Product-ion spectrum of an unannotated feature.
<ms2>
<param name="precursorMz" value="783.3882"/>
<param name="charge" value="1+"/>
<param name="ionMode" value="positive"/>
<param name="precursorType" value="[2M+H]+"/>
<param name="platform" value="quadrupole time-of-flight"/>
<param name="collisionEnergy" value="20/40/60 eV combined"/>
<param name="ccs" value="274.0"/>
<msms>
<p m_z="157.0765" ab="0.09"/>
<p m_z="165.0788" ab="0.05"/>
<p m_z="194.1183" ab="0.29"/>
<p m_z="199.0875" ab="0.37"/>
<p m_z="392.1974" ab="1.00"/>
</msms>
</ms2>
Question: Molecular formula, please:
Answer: C23H25N3O3
Question: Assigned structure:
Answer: CCOc1cc2c(cc1NC(=O)CCc1cnn(-c3ccccc3)c1)OC(C)C2
